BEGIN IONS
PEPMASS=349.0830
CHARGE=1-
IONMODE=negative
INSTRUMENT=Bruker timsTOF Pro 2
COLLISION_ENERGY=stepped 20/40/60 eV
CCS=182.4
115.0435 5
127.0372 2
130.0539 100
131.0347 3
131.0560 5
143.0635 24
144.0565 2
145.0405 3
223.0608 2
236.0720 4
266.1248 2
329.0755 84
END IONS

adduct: [M-H]-
formula: C17H16F2N2O2S
smiles: CCN(c1ccc2[nH]ccc2c1)S(=O)(=O)Cc1c(F)cccc1F
